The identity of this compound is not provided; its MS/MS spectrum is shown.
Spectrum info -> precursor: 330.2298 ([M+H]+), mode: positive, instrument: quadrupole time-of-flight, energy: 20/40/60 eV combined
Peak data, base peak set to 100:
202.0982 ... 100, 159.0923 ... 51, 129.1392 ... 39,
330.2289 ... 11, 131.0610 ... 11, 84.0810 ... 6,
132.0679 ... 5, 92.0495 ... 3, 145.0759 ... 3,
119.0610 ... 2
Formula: C18H27N5O
Smiles: CN(C)CC1CCN(C(=O)NCCCc2nc3ccccc3[nH]2)C1
Name: N-[3-(1H-1,3-benzodiazol-2-yl)propyl]-3-[(dimethylamino)methyl]pyrrolidine-1-carboxamide
